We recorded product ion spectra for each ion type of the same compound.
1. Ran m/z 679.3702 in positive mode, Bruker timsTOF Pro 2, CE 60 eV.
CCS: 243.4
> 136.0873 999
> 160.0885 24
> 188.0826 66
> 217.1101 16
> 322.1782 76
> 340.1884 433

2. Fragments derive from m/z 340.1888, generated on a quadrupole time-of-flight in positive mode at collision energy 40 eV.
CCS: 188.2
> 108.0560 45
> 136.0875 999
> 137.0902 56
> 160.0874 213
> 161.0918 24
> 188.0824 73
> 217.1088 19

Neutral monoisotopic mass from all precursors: 339.1815 from 679.3702 as [2M+H]+, 339.1815 from 340.1888 as [M+H]+.
Q: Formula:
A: C17H21N7O
Q: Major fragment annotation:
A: from the [M+H]+ precursor, 188.0824 C10H10N3O+, 160.0874 C9H10N3+, 136.0875 C7H10N3+, 108.0560 C5H6N3+
Q: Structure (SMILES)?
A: C1CCn2c1nnc2CCNC(=O)c1cc(C)nc2c1c(C)nn2C
